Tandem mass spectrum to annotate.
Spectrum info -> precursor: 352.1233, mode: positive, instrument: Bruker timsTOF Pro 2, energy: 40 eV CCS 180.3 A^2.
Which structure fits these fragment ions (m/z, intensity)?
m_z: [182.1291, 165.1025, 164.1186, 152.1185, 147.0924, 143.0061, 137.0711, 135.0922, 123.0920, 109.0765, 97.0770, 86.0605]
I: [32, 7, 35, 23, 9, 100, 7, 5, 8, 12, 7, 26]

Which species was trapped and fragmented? [M+H]+. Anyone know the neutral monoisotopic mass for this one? 351.1150. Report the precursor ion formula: C17H20ClFN3O2+. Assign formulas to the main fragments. 182.1291 C9H16N3O+; 164.1186 C9H14N3+; 143.0061 C7H5ClF+. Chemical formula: C17H19ClFN3O2. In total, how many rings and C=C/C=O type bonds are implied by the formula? 9. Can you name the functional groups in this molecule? amide, benzene ring, pyrazole, aryl fluoride, aryl chloride. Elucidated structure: Cc1nn(C)cc1C1OCCC1NC(=O)Cc1ccc(F)cc1Cl. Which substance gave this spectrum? 2-(2-chloro-4-fluorophenyl)-N-[(2R,3S)-2-(1,3-dimethyl-1H-pyrazol-4-yl)oxolan-3-yl]acetamide.
